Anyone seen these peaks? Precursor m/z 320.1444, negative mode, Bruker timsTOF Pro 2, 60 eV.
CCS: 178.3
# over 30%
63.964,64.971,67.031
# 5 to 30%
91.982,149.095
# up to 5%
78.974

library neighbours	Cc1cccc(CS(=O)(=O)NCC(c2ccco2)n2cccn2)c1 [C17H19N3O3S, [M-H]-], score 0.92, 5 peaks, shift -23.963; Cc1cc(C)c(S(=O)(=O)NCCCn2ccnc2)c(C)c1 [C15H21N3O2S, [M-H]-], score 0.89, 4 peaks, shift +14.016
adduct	[M-H]-
formula	C16H23N3O2S
fragments	67.031 C3H3N2-, 64.971 HO2S-, 63.964 O2S-
smiles	Cc1cc(C)c(C)c(S(=O)(=O)NCCCn2ccnc2)c1C
name	N-(3-Imidazol-1-yl-propyl)-2,3,5,6-tetramethyl-benzenesulfonamide
